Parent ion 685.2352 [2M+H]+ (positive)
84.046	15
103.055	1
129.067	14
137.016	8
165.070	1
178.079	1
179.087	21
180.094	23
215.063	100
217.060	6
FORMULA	C19H19ClN2O2
FRAGMENTS	215.063 C14H12Cl+, 180.094 C14H12+, 179.087 C14H11+, 129.067 C5H9N2O2+, 84.046 C4H6NO+
NAME	(2R)-N-[2-(2-chlorophenyl)-1-phenylethyl]-5-oxopyrrolidine-2-carboxamide
SMILES	O=C1CCC(C(=O)NC(Cc2ccccc2Cl)c2ccccc2)N1
INSTRUMENT	Bruker timsTOF Pro 2
COLLISION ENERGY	60 eV
CCS	248.6
